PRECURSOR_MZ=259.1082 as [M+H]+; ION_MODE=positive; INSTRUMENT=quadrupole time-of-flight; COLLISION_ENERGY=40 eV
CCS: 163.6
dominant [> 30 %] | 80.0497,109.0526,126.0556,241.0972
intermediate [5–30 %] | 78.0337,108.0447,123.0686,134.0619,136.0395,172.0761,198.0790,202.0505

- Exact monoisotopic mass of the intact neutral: 258.1004
- What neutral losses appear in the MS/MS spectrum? H2O (water) to 241.0972
- Identify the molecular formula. C14H14N2O3
- What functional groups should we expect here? amide, phenol, benzene ring, pyridine
- Assigned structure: c1(NC(=O)c2ccn(C)c(=O)c2)cc(C)ccc1O
- Putative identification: N-(2-hydroxy-5-methylphenyl)-1-methyl-2-oxo-1,2-dihydropyridine-4-carboxamide
